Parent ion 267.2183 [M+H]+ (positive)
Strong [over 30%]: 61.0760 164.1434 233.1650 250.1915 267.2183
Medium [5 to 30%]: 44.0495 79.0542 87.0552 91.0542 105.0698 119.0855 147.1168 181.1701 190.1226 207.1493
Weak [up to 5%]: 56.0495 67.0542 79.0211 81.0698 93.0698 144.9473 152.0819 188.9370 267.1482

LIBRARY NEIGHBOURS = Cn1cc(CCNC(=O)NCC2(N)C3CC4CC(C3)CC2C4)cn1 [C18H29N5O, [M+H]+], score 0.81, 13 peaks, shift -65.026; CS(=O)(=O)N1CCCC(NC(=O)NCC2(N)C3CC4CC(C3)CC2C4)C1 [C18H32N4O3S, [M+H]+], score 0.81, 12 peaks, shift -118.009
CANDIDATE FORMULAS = C14H26N4O (+1.4 ppm), C11H27FN4O2 (-2.9 ppm)
FORMULA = C14H26N4O
SMILES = NC1(CNC(=O)NCCN)C2CC3CC(C2)CC1C3
INSTRUMENT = Orbitrap ID-X, MSn scans merged into one pseudo-MS2
COLLISION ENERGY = NCE 20/30/40/60 merged
